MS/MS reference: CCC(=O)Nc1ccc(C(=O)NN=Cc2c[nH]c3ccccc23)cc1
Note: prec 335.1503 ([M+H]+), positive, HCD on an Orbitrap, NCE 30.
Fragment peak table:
120.0444 : 21,
121.0284 : 4,
135.0441 : 3,
143.0604 : 28,
150.0914 : 2,
176.0707 : 100,
191.0820 : 2,
193.0973 : 6,
335.1505 : 8
